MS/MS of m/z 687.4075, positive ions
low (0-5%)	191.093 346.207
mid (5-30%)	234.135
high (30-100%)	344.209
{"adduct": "[2M+H]+", "formula": "C18H25N5O2", "name": "5-{[4-(2-cyclopentylacetyl)piperazin-1-yl]methyl}-4H,7H-pyrazolo[1,5-a]pyrimidin-7-one", "smiles": "O=C(CC1CCCC1)N1CCN(Cc2cc(=O)n3nccc3[nH]2)CC1", "instrument": "Bruker timsTOF Pro 2", "collision_energy": "20/40/60 eV combined", "ccs": "272.4"}
